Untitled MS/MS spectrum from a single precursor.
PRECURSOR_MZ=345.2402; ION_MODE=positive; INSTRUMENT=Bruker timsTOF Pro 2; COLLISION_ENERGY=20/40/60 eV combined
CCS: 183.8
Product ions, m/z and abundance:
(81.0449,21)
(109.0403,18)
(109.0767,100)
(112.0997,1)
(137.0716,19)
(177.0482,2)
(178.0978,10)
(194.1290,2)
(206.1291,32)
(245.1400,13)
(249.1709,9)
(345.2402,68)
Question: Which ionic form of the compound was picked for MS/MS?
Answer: [M+H]+
Question: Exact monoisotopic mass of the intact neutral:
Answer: 344.2325
Question: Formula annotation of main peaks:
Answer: 249.1709 C13H21N4O+, 206.1291 C11H16N3O+, 178.0978 C9H12N3O+, 137.0716 C7H9N2O+, 109.0767 C6H9N2+, 109.0403 C5H5N2O+, 81.0449 C4H5N2+
Question: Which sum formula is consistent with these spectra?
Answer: C18H28N6O
Question: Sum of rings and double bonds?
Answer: 8
Question: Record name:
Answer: 1-[(1-ethyl-1H-imidazol-2-yl)methyl]-4-(1-ethyl-3-methyl-1H-pyrazole-5-carbonyl)-1,4-diazepane
Question: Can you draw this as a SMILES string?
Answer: CCn1ccnc1CN1CCCN(C(=O)c2cc(C)nn2CC)CC1
